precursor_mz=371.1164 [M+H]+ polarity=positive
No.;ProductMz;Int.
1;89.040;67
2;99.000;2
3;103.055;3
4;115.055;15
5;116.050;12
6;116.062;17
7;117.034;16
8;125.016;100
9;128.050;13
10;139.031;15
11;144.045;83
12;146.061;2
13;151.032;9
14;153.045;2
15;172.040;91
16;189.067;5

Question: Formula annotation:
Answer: C20H19ClN2O3
Question: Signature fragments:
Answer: 125.016 = chlorobenzyl
Question: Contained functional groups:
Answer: amide, methoxy, benzene ring, pyridine, aryl chloride
Question: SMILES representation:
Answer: COCCC(NC(=O)c1c[nH]c(=O)c2ccccc12)c1ccc(Cl)cc1
Question: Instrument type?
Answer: Bruker timsTOF Pro 2
Question: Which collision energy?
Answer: 60 eV
Question: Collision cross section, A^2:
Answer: 186.0
